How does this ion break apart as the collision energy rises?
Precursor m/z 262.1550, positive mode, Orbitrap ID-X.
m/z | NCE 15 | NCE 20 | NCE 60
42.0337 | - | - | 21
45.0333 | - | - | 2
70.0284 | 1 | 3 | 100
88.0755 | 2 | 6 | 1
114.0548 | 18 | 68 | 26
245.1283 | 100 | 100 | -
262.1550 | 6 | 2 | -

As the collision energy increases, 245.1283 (C14H17N2O2+) gives way to 70.0284 (C3H4NO+) as the dominant ion.
1. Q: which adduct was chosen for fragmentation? [M+H]+
2. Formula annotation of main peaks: 245.1283 C14H17N2O2+; 114.0548 C5H8NO2+; 70.0284 C3H4NO+; 42.0337 C2H4N+
3. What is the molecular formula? C14H19N3O2
4. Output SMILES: NC1c2ccccc2CC1NC(=O)N1CCOCC1
